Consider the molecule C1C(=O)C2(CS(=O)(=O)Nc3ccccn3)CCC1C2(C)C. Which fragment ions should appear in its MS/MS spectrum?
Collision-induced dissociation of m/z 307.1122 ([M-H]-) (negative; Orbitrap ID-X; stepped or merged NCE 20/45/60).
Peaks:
91.0293 = 64 [C5H3N2-], 92.0371 = 29 [C5H4N2-], 93.0449 = 32 [C5H5N2-], 137.0963 = 4 [C9H13O-], 155.9985 = 19 [C5H4N2O2S-], 181.0854 = 4, 307.1107 = 100 [C15H19N2O3S-]
